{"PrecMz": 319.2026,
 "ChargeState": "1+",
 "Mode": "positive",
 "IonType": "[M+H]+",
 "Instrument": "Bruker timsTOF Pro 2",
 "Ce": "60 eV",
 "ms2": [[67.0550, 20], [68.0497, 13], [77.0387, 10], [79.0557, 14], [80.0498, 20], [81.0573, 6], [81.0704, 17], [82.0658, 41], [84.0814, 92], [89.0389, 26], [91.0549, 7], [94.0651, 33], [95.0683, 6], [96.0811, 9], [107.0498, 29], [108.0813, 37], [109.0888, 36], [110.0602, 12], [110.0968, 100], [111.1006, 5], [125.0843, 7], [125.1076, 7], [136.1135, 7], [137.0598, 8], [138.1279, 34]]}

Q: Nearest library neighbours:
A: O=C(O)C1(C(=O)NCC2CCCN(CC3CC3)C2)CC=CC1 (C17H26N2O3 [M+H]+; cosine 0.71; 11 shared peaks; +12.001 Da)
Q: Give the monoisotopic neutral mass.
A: 318.1943
Q: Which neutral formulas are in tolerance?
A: C18H26N2O3 (+3.1 ppm), C8H24F2N8O3 (+4.3 ppm), C16H23FN6 (-4.7 ppm), C13H26F4N2O2 (+7.2 ppm), C23H26O (-9.6 ppm); 18 CHNOPSFCl formulas within 10 ppm
Q: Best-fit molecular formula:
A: C18H26N2O3
Q: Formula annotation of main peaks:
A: 110.0968 C7H12N+; 109.0888 C7H11N+; 108.0813 C7H10N+; 84.0814 C5H10N+; 82.0658 C5H8N+
Q: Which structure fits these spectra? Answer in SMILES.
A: O=C(COc1ccc(CO)cc1)NC1CCN(C2CCC2)CC1
